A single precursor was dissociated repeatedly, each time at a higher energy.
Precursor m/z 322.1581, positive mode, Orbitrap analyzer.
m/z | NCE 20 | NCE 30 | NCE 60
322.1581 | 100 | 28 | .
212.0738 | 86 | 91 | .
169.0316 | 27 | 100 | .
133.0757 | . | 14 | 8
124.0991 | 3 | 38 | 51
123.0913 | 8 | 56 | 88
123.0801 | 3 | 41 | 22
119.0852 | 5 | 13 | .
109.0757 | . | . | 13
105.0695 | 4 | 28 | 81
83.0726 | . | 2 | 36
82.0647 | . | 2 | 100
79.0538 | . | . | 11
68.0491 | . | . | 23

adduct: [M+H]+
formula: C16H23N3O2S
name: N,2,5-trimethyl-N-[(1,3,5-trimethyl-1H-pyrazol-4-yl)methyl]benzenesulfonamide
smiles: Cc1ccc(C)c(S(=O)(=O)N(C)Cc2c(C)nn(C)c2C)c1
